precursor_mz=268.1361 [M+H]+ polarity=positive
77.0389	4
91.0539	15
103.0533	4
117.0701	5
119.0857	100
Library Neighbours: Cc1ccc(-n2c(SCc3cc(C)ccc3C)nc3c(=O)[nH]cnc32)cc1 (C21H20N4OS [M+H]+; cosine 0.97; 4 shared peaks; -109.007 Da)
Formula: C14H21NO2S
Precursor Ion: C14H22NO2S+
Diagnostic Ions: 91.0539 = benzyl/tropylium; 77.0389 = phenyl
Rdbe: 5
Smiles: CCCNC(=O)CS(=O)Cc1cc(C)ccc1C
Instrument: Bruker timsTOF Pro 2
Collision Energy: 40 eV
Ccs: 235.6
